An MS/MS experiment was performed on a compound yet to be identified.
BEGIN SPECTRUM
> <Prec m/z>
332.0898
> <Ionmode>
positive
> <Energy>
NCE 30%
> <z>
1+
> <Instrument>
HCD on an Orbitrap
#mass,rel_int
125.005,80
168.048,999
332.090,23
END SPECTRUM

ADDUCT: [M+H]+
FORMULA: C16H17N3OS2
SMILES: Cc1csc(C(=O)NCCn2nc(-c3cccs3)cc2C)c1
